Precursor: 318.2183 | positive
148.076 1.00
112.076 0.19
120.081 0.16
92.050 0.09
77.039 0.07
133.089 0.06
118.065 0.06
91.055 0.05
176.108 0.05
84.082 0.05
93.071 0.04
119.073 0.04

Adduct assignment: [M+H]+. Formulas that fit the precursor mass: C18H27N3O2 (+2.2 ppm), C16H32NO3P (-3.0 ppm), C17H32ClNO2 (-3.6 ppm), C13H28ClN7 (+4.9 ppm), C15H31N3O2S (-8.4 ppm); 13 CHNOPSFCl formulas within 10 ppm. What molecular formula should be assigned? C18H27N3O2. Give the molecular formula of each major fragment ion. 148.076 C9H10NO+; 120.081 C8H10N+; 112.076 C6H10NO+; 92.050 C6H6N+; 77.039 C6H5+. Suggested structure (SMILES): CCN(CC)c1ccc(C(=O)N2CCN3CCOCC3C2)cc1. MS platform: Bruker timsTOF Pro 2. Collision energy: 60 eV. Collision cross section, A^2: 187.8.
